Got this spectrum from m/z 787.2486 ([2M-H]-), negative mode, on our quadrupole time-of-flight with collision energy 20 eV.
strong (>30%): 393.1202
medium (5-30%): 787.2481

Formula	C20H18N4O5
Fragments	393.1202 C20H17N4O5-
Rdbe	14
